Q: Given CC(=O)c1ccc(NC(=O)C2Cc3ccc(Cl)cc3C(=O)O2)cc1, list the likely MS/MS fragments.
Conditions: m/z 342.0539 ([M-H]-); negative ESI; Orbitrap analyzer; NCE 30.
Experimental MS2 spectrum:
298.0640:999[C17H13ClNO2-] 160.0396:70[C9H6NO2-] 134.0606:460[C8H8NO-] 41.9980:92[CNO-]
